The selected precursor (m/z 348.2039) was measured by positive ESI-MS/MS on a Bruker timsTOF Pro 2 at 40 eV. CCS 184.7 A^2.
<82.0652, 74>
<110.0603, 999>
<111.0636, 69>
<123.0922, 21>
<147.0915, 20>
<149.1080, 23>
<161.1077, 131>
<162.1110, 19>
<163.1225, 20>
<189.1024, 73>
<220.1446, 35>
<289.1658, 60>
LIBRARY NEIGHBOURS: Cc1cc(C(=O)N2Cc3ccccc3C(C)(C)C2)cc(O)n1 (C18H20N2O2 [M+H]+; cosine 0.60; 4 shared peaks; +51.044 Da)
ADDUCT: [M+H]+
NEUTRAL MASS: 347.1957
FORMULA: C17H25N5O3
SMILES: Cc1nn(C)c(C)c1C1C(CN2C(=O)NC(C)(C)C2=O)CC(=O)N1C
